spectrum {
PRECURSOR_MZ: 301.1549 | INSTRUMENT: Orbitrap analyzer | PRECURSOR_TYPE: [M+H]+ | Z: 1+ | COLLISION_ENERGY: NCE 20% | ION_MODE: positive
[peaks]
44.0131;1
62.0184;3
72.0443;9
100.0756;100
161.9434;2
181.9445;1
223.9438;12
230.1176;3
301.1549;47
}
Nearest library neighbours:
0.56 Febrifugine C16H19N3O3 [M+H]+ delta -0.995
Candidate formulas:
C17H20N2O3 (+0.8 ppm), C10H20N8OS (-1.5 ppm), C14H24ClF3O (+2.8 ppm); 16 CHNOPSFCl formulas within 5 ppm
What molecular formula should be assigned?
C17H20N2O3
Calculated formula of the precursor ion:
C17H21N2O3+
Interpreted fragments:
100.0756 C5H10NO+, 72.0443 C3H6NO+
Connectivity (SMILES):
C(C)N(CC)C(=O)Oc1cc(=O)n2c3c(cccc13)CCC2
What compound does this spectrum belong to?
5-oxo-2,3-dihydro-1H,5H-pyrido[3,2,1-ij]quinolin-7-yl diethylcarbamate
